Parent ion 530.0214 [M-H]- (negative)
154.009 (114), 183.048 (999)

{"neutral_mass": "531.0286", "candidate_formulas": "C23H18Cl2F3NO4S (+0.2 ppm), C23H9N5O11 (-2.2 ppm), C16H18ClNO17 (+4.4 ppm), C20H3F6N9O3 (+4.5 ppm); 316 CHNOPSFCl formulas within 5 ppm", "formula": "C23H18Cl2F3NO4S", "precursor_ion": "C23H17Cl2F3NO4S-", "fragments": "183.048 C9H11O2S-", "smiles": "CCS(=O)(=O)c1ccc(CC(=O)Nc2cc(Cl)c(-c3ccccc3OC(F)(F)F)c(Cl)c2)cc1", "instrument": "Orbitrap ID-X", "collision_energy": "30% (normalized)"}
